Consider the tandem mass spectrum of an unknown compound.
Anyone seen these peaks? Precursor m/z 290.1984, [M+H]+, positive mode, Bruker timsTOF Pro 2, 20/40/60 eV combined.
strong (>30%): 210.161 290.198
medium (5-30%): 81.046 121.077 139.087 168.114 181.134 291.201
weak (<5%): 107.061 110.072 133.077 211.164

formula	C15H23N5O
smiles	CC(C)n1cc(C2CN(Cc3cnc[nH]3)CC2CO)cn1
